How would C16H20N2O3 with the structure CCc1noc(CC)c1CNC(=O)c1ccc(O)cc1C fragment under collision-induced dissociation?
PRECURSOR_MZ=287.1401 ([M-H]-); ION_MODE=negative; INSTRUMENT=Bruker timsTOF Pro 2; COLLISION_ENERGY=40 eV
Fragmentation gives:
92.0259 (4)
98.0601 (6)
106.0417 (10)
107.0498 (100)
132.0453 (33)
150.0553 (5)
Collision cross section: 201.9
